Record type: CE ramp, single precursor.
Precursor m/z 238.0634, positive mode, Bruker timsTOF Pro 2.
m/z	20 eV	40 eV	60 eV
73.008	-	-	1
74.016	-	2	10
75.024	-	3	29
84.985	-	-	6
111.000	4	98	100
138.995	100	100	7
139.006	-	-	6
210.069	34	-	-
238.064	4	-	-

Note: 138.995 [C7H4ClO+] is the top peak at low CE, replaced by 111.000 [C6H4Cl+] once the energy is high.
Adduct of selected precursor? [M+H-CH3OH]+
Which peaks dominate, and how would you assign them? 210.069 C11H13ClNO+, 138.995 C7H4ClO+, 111.000 C6H4Cl+, 75.024 C6H3+, 74.016 C6H2+
Which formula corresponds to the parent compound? C13H16ClNO3
SMILES: COC(=O)C(C)(C)CNC(=O)c1cccc(Cl)c1
